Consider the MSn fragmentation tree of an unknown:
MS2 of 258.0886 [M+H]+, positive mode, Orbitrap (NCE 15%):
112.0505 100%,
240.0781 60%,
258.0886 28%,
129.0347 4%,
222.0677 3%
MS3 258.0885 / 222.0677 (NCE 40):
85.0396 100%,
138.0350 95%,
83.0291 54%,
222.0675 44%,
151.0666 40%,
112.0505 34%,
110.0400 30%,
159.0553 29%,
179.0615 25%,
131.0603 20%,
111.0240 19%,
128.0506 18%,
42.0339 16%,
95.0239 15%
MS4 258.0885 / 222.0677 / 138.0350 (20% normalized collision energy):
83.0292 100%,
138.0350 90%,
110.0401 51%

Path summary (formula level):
C10H13FN3O4+, minus H4O2 gives C10H9FN3O2+
- Formula: C10H12FN3O4
- Resolved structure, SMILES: Nc1ccn(C2C(F)=C(CO)C(O)C2O)c(=O)n1
